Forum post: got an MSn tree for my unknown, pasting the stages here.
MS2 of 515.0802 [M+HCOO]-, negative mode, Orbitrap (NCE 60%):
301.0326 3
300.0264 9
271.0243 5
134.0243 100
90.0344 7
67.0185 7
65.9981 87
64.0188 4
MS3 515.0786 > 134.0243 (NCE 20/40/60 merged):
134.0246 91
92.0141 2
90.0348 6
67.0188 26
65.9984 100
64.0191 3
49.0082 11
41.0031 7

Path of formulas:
C21H13F6N4O5- -(C14H9F6N3O3)-> C7H4NO2-
Which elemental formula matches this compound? C20H12F6N4O3
Any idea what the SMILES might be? O=C(Nc1cnn(Cc2ccc(C(F)(F)F)cc2C(F)(F)F)c1)c1cc(-c2ccco2)on1
Can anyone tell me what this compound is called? Ceapin-A7
